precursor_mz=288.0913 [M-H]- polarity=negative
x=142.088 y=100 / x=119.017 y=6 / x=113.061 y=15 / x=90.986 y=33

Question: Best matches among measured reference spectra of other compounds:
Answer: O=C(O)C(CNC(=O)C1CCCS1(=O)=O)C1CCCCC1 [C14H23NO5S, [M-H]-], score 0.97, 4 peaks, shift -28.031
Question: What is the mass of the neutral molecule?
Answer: 289.0984
Question: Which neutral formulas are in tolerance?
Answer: C12H19NO5S (+0.6 ppm), C9H18ClF2N3O3 (-6.6 ppm), C11H20N3O2PS (-9.7 ppm); 37 CHNOPSFCl formulas within 10 ppm
Question: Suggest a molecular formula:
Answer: C12H19NO5S
Question: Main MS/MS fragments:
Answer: 142.088 C7H12NO2-, 119.017 C4H7O2S-, 113.061 C6H9O2-, 90.986 C2H3O2S-
Question: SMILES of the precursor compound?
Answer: C1CCS(=O)(=O)C1C(=O)NCC(CC1CC1)C(=O)O
Question: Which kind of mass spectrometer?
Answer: Bruker timsTOF Pro 2
Question: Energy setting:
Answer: 40 eV
Question: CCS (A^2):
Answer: 167.7
